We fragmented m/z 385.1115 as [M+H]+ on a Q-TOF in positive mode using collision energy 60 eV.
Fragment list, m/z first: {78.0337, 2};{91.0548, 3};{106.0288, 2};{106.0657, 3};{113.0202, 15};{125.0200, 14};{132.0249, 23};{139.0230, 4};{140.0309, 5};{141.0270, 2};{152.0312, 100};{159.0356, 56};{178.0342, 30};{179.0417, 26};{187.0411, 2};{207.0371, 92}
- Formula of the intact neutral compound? C19H14F2N4O3
- In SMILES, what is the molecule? CC1Oc2ccc(NC(=O)c3ccn(-c4ccc(F)cc4F)n3)cc2NC1=O
